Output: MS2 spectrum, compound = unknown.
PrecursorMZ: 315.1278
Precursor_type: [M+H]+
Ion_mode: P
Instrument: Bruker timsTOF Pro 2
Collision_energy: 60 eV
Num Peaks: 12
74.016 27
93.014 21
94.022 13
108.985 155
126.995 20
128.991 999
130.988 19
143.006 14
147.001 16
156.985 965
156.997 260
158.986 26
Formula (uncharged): C15H20ClFN2O2
Annotation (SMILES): NCCCOC1CCN(C(=O)c2cccc(F)c2Cl)CC1
Common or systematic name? 3-{[1-(2-chloro-3-fluorobenzoyl)piperidin-4-yl]oxy}propan-1-amine
